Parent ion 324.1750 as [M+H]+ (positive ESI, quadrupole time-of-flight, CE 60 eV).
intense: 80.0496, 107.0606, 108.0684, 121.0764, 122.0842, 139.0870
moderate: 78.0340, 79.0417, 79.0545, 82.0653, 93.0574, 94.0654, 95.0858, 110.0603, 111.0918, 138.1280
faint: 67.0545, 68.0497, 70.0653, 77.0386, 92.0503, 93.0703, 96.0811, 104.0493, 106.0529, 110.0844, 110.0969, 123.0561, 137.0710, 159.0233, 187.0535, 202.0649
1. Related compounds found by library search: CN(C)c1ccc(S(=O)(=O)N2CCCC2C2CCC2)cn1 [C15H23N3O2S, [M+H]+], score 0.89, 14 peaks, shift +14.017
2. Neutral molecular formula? C16H25N3O2S
3. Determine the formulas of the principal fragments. 122.0842 C7H10N2+, 121.0764 C7H9N2+, 107.0606 C6H7N2+
4. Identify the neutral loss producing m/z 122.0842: C9H16NO2S
5. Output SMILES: CN(C)c1ccc(S(=O)(=O)N2CCCC3(CCCC3)C2)cn1
